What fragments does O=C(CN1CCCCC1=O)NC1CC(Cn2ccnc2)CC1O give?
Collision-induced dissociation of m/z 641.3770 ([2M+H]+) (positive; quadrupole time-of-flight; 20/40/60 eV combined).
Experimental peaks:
- INTENSE (> 30 %): 321.1919 [C16H25N4O3+]
- MODERATE (5–30 %): 112.0767 [C6H10NO+] 140.0710 [C7H10NO2+] 182.1290 [C9H16N3O+]
CCS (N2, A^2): 240.8
